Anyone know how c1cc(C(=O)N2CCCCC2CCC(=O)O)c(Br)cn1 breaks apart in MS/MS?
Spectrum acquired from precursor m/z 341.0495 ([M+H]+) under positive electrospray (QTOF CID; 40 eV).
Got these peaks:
81.070   0.03 (C6H9+), 93.071   0.02 (C7H9+), 95.085   0.05 (C7H11+), 122.096   0.02 (C8H12N+), 123.081   0.08 (C8H11O+), 138.092   0.41 (C8H12NO+), 140.108   0.07 (C8H14NO+), 155.944   0.09 (C5H3BrN+), 156.101   0.04 (C8H14NO2+), 157.960   1.00 (C5H5BrN+), 183.940   0.52 (C6H3BrNO+), 341.053   0.02 (C14H18BrN2O3+)
